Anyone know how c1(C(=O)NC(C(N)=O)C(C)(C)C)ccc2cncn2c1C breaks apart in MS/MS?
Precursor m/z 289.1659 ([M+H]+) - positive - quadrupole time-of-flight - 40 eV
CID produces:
- 104.0500 | 4 C7H6N+
- 131.0611 | 22 C8H7N2+
- 159.0561 | 100 C9H7N2O+
- 244.1455 | 6 C14H18N3O+
Collision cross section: 176.0
